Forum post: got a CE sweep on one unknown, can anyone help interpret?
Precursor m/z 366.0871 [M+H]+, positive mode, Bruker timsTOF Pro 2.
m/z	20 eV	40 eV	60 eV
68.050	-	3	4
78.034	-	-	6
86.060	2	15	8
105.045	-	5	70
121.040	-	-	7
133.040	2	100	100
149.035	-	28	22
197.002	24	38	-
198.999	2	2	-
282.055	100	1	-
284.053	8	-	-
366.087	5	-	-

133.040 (C7H5N2O+) becomes the base peak at high energy, while 282.055 (C11H12N3O4S+) holds that role at low energy.
fragments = 282.055 C11H12N3O4S+, 197.002 C7H5N2O3S+, 149.035 C7H5N2O2+, 133.040 C7H5N2O+, 105.045 C6H5N2+, 86.060 C4H8NO+
formula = C14H15N5O5S
smiles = Cc1noc(C2CC(O)CN2S(=O)(=O)c2ccc3[nH]c(=O)[nH]c3c2)n1
